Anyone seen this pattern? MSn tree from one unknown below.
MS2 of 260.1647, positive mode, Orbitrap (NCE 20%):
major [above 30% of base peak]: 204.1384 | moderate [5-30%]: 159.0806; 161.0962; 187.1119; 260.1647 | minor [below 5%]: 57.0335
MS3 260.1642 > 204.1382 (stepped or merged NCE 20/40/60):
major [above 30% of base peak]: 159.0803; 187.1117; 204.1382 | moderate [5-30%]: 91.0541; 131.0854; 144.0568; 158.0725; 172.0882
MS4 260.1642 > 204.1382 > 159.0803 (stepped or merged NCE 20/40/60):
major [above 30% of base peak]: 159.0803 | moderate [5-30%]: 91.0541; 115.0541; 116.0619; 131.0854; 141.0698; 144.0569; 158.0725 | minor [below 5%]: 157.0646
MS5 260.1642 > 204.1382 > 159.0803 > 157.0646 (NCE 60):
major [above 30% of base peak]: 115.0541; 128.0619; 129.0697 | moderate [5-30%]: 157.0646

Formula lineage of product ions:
C16H22NO2+ -(C3H4O)-> C13H18NO+ -(C2H7N)-> C11H11O+ -(H2)-> C11H9O+
adduct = [M+H]+
formula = C16H21NO2
class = Benzenoids / Indanes
smiles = CCC(=O)NCCC1CCc2ccc3c(c21)CCO3
name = Ramelteon
